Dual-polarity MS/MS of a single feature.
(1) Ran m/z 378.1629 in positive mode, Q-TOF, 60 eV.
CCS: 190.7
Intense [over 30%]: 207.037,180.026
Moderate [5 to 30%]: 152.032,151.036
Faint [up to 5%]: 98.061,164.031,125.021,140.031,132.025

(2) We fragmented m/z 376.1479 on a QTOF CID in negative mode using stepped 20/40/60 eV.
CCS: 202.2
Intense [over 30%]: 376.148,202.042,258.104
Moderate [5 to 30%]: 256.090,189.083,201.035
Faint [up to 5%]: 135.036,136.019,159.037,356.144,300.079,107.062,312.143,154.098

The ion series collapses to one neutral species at 377.1556 from 378.1629 as [M+H]+, 377.1552 from 376.1479 as [M-H]-.
Q: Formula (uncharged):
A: C19H21F2N3O3
Q: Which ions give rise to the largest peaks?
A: from the [M-H]- precursor, 256.090 C14H11FN3O-; 202.042 C10H5FN3O-; 159.037 C9H4FN2-
Q: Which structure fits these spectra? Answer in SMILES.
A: c1cc(-c2nn(C(C)(C)C)cc2C(=O)N2CCC(C(=O)O)C2)c(F)cc1F
Q: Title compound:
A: 1-[1-tert-butyl-3-(2,4-difluorophenyl)-1H-pyrazole-4-carbonyl]pyrrolidine-3-carboxylic acid
